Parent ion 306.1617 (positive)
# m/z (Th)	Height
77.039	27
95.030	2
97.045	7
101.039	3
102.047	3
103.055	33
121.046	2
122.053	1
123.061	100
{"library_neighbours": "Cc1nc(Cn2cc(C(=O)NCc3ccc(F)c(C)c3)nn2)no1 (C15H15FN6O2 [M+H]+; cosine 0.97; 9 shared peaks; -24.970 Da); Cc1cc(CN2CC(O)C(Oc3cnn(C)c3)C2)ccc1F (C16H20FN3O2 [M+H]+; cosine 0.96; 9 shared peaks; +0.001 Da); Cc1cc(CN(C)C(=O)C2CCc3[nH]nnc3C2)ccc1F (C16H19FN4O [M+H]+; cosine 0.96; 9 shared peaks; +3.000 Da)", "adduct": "[M+H]+", "candidate_formulas": "C7H22F2N7O2P (+1.2 ppm), C11H23F4N3S (-1.5 ppm), C16H20FN3O2 (+1.5 ppm), C13H24ClF4N (+3.5 ppm); 20 CHNOPSFCl formulas within 10 ppm", "formula": "C16H20FN3O2", "smiles": "Cc1cccc(CN2CC(O)C(Oc3cnn(C)c3)C2)c1F", "instrument": "Bruker timsTOF Pro 2", "collision_energy": "60 eV", "ccs": "173.7"}
